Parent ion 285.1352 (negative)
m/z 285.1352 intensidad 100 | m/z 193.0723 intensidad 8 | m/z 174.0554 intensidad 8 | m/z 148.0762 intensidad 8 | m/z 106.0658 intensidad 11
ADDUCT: [M-H]-
CANDIDATE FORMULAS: C12H22ClF3N2 (+0.4 ppm), C15H18N4O2 (-1.7 ppm), C7H20ClFN8O (-2.7 ppm), C14H22O6 (+2.9 ppm), C8H18N10S (-4.1 ppm); 12 CHNOPSFCl formulas within 5 ppm
FORMULA: C15H18N4O2
FRAGMENTS: 193.0723 C8H9N4O2-; 174.0554 C10H8NO2-; 148.0762 C9H10NO-; 106.0658 C7H8N-
RDBE: 9
SMILES: Cc1ccc(C(=O)NCC(=O)NCc2ccn(C)n2)cc1
INSTRUMENT: Orbitrap ID-X
COLLISION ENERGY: NCE 20
